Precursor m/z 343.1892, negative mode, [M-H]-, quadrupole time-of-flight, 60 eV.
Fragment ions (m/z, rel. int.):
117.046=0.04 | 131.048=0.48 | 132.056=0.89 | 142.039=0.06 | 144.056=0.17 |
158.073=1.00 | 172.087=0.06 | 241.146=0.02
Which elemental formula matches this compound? C17H24N6O2. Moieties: amide; imide; tertiary amine; urea; benzene ring; imidazole. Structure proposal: c1cccc2[nH]c(N3CCCN(C(C)C(=O)NC(=O)NC)CC3)nc12.
